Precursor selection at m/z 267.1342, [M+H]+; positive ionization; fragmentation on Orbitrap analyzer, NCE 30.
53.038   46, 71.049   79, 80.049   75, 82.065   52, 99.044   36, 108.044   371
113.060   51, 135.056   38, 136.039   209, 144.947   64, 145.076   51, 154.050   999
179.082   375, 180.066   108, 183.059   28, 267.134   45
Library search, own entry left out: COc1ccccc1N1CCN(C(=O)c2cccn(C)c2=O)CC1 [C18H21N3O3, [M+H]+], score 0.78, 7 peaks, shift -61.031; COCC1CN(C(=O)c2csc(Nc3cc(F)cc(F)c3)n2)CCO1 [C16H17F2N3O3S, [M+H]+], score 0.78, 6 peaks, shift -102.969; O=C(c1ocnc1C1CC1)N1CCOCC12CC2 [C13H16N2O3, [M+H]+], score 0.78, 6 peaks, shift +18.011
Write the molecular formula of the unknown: C13H18N2O4
Major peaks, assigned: 179.082 C9H11N2O2+; 136.039 C7H6NO2+; 108.044 C6H6NO+
Any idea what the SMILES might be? COCC1CN(C(=O)c2ncoc2C2CC2)CCO1
Any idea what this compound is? 4-(5-cyclopropyl-1,3-oxazole-4-carbonyl)-2-(methoxymethyl)morpholine
